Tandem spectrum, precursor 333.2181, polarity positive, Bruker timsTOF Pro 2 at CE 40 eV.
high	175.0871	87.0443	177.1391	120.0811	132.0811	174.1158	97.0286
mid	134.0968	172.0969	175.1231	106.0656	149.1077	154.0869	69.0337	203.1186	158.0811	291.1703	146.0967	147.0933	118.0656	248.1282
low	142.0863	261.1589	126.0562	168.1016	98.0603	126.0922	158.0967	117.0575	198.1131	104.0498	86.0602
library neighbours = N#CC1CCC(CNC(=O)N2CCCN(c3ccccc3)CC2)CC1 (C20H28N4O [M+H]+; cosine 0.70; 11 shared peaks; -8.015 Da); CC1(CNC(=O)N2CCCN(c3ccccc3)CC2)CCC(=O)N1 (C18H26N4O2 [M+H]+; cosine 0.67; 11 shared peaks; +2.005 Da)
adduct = [M+H]+
formula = C19H28N2O3
smiles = CC(C)OC1(C(=O)N2CCCN(c3ccccc3)CC2)CCOC1
